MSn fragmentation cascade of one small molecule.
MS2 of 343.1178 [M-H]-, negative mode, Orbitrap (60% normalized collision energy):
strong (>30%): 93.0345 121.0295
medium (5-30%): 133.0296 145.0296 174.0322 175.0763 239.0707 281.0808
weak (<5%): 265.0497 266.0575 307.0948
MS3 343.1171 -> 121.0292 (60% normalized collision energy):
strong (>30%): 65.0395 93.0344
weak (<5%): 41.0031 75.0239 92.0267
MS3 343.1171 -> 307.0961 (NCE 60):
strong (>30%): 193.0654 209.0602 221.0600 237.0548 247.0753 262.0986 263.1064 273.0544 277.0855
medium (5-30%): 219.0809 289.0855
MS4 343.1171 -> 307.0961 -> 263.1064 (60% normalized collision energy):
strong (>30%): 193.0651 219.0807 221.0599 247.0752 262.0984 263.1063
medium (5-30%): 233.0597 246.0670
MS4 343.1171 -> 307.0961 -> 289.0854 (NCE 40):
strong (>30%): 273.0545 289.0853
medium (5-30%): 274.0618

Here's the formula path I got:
C19H19O6- -(C12H14O4)-> C7H5O2-
C19H19O6- -(H4O2)-> C19H15O4- -(CO2)-> C18H15O2-
C19H19O6- -(H4O2)-> C19H15O4- -(H2O)-> C19H13O3-
Molecular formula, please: C19H20O6. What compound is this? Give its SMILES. O=C1CC(C)CC2=C1C1C(=O)c3cccc(O)c3C(O)C1(O)C(O)C2. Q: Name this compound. Elmycin A.
